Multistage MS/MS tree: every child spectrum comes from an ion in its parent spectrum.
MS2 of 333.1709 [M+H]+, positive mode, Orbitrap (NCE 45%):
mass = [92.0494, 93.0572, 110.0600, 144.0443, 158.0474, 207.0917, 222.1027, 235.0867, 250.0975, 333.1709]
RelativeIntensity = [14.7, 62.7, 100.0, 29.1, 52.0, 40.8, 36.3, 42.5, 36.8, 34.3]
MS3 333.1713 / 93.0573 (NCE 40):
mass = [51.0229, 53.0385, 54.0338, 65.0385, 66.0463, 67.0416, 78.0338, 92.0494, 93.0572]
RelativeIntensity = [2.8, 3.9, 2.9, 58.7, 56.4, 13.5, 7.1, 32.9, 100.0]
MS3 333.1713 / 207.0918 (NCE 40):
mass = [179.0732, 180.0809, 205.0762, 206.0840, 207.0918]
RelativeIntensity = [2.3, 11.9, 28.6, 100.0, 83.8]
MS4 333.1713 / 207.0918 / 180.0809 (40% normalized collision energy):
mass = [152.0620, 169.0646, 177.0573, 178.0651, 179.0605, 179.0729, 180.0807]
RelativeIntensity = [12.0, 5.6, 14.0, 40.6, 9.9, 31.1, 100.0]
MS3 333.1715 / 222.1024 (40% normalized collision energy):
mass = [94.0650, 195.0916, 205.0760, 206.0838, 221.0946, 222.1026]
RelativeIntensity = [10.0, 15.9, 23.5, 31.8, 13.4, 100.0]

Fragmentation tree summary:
C20H21N4O+, minus C14H14N3O gives C6H7N+
C20H21N4O+, minus C6H10N2O gives C14H11N2+, minus CHN gives C13H10N+
C20H21N4O+, minus C6H9NO gives C14H12N3+
formula	C20H20N4O
smiles	CCCCc1nnc(-c2cc3ccccc3n2Cc2ccccn2)o1
